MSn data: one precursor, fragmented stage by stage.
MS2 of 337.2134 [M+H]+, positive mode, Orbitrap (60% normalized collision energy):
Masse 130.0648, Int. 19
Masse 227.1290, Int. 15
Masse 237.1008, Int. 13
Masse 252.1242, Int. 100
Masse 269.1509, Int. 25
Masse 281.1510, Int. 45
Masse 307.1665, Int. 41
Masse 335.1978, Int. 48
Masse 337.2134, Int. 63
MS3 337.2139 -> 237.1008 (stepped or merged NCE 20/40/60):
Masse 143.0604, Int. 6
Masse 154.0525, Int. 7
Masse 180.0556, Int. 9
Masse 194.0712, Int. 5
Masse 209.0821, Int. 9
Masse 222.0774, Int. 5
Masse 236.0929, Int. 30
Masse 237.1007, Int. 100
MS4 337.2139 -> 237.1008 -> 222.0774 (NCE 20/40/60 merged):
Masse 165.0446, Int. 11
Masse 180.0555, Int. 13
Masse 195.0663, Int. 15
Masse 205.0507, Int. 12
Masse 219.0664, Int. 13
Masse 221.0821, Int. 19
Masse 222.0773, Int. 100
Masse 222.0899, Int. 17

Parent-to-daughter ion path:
C19H25N6+ -(C6H14N)-> C13H11N5+ -(CH3)-> C12H8N5+
Molecular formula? C19H24N6. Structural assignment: n1cc2c(Nc3ccc(C)cc3C)nc(N3CCCCC3)nc2n1C.
